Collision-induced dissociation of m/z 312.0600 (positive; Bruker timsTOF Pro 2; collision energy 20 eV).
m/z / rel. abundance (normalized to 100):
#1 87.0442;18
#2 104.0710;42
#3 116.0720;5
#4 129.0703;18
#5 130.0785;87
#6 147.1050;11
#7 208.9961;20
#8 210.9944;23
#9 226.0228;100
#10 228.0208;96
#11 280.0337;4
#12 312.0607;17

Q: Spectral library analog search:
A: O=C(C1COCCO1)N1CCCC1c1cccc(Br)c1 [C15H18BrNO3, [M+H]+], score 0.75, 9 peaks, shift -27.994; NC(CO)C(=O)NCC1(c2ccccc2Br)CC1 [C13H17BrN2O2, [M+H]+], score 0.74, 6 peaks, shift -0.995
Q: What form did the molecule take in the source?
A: [M+H]+
Q: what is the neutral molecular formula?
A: C14H18BrNO2
Q: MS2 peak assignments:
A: 226.0228 C10H13BrN+, 130.0785 C10H10+, 104.0710 C4H10NO2+
Q: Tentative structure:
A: C(COC)C(=O)NCC1(c2ccccc2Br)CC1
